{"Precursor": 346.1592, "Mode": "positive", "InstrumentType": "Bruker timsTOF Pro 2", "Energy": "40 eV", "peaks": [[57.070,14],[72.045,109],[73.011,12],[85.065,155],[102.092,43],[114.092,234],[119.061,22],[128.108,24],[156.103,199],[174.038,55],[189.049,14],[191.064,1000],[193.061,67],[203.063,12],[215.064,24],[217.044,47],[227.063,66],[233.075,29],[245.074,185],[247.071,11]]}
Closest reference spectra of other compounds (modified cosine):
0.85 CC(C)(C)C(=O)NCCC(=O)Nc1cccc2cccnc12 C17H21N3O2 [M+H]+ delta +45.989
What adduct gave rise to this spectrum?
[M+H]+
Possible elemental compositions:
C11H23N9S2 (+0.4 ppm), C18H23N3O2S (+2.4 ppm), C10H28ClN7S2 (-4.9 ppm), C11H23F3N5O2P (-6.4 ppm), C16H22F3N3S (+9.5 ppm); 58 CHNOPSFCl formulas within 10 ppm
What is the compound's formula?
C18H23N3O2S
Structure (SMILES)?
Cc1csc(-c2cccc(NC(=O)CCNC(=O)C(C)(C)C)c2)n1
State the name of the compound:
2,2-dimethyl-N-(2-{[3-(4-methyl-1,3-thiazol-2-yl)phenyl]carbamoyl}ethyl)propanamide
